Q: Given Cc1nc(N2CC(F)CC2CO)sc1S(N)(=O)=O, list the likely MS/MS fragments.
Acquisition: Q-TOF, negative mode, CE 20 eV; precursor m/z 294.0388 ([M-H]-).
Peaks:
# high (> 30 %)
244.0221, 274.0338, 294.0401
# mid (5–30 %)
79.9818
# low (≤ 5 %)
77.9657, 218.0058, 256.0215
Collision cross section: 165.9
